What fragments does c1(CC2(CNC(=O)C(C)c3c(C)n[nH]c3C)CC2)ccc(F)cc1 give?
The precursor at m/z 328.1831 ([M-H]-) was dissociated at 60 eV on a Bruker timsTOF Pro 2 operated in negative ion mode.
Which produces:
m/z (Th)	I	Ion
121.0765	100	C7H9N2-
95.0624	59
107.0616	23	C6H7N2-
133.0444	6	C9H6F-
159.0605	4	C11H8F-
146.0611	4
123.0943	3
161.0754	3	C11H10F-
147.0587	2
134.0404	2
